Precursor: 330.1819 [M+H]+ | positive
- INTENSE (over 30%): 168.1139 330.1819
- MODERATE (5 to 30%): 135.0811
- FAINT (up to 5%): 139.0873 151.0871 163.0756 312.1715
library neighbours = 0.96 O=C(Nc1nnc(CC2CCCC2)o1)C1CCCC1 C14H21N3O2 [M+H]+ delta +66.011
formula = C18H23N3O3
fragments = 168.1139 C8H14N3O+, 139.0873 C7H11N2O+, 135.0811 C9H11O+
smiles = COc1cc(CC(=O)N2CCCC(c3nc(C)no3)C2)ccc1C
instrument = Bruker timsTOF Pro 2
collision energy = 20 eV
ccs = 175.0
